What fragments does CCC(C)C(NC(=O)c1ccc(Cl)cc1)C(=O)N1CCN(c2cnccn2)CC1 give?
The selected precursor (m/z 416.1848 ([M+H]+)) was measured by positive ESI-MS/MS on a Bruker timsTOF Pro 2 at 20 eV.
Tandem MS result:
ms2 <- data.frame(mass_to_charge = c(165.1141, 224.0840, 252.0791, 138.9951, 122.0716),
  rel = c(1000, 458, 188, 37, 26),
  ion = c("C8H13N4+", "C12H15ClNO+", "C13H15ClNO2+", "C7H4ClO+", "C6H8N3+"))
CCS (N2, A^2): 194.9
